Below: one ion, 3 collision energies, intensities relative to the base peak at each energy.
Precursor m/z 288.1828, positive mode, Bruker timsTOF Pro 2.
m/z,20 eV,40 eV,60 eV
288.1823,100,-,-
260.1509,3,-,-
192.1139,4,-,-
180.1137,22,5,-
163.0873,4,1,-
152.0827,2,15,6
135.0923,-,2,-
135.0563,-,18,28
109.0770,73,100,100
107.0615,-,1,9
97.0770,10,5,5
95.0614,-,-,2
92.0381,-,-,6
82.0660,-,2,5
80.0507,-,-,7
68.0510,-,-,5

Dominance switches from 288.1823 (C15H22N5O+) to 109.0770 (C6H9N2+) across the collision energy range.
adduct	[M+H]+
fragments	180.1137 C9H14N3O+, 152.0827 C7H10N3O+, 135.0563 C7H7N2O+, 109.0770 C6H9N2+
formula	C15H21N5O
smiles	Cc1n[nH]c(C)c1CNC(=O)c1c(C2CCC2)cnn1C
